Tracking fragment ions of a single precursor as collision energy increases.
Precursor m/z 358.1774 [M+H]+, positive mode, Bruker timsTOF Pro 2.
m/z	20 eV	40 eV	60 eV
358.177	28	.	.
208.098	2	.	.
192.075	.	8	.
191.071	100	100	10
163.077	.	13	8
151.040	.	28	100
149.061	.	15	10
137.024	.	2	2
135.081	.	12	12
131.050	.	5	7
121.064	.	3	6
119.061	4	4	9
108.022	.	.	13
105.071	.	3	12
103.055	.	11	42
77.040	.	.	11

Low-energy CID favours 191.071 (C11H11O3+), whereas high-energy CID favours 151.040 (C8H7O3+).
1. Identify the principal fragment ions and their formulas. 191.071 C11H11O3+, 163.077 C10H11O2+, 151.040 C8H7O3+, 149.061 C9H9O2+, 135.081 C9H11O+, 105.071 C8H9+, 103.055 C8H7+, 77.040 C6H5+
2. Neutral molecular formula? C19H23N3O4
3. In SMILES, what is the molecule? COc1cc(OC2CC2)ccc1C(=O)N1CC(OC)CC1c1ncc[nH]1
